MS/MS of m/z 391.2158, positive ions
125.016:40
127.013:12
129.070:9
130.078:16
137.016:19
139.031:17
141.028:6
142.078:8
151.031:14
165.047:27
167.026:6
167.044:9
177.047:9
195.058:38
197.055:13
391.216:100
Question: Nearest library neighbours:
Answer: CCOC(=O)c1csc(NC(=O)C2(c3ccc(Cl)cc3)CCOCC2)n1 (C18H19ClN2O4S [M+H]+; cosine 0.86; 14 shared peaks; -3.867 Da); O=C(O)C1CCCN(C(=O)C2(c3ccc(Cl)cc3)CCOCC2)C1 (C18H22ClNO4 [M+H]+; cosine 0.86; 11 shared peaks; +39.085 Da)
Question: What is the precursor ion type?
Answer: [M+H]+
Question: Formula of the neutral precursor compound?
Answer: C22H31ClN2O2
Question: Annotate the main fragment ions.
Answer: 195.058 C11H12ClO+; 177.047 C11H10Cl+; 165.047 C10H10Cl+; 151.031 C9H8Cl+; 139.031 C8H8Cl+; 137.016 C8H6Cl+; 130.078 C10H10+; 125.016 C7H6Cl+
Question: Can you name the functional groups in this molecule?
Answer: amide; tertiary amine; benzene ring; piperazine; aryl chloride
Question: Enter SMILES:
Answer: c1cc(Cl)ccc1C1(C(=O)N2CCN(C3CCCCC3)CC2)CCOCC1
Question: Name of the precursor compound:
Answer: 1-[4-(4-chlorophenyl)oxane-4-carbonyl]-4-cyclohexylpiperazine
Question: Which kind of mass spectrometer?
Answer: Bruker timsTOF Pro 2
Question: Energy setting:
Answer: 20/40/60 eV combined
Question: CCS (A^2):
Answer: 193.3
